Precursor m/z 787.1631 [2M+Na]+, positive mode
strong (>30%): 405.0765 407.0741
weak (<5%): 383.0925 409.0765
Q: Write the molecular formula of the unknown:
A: C16H19ClN4O3S
Q: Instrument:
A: Bruker timsTOF Pro 2
Q: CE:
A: stepped 20/40/60 eV
Q: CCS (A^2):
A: 270.8
